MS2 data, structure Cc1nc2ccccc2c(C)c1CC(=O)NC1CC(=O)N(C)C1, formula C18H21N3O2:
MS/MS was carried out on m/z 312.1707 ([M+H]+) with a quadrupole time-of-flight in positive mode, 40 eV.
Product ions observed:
High: 98.061	170.097	171.105
Mid: 198.092	215.119	312.172	157.089
Low: 197.108
Collision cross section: 179.0
